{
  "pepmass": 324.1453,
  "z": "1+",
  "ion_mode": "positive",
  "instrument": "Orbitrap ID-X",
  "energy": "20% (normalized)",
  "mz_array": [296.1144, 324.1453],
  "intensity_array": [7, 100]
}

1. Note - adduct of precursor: [M+H]+
2. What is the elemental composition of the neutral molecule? C17H17N5O2
3. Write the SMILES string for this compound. CCOC(=O)c1cnn(-c2cc(Nc3ccccc3)ncn2)c1C
4. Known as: ethyl 1-(6-anilino-4-pyrimidinyl)-5-methyl-1H-pyrazole-4-carboxylate
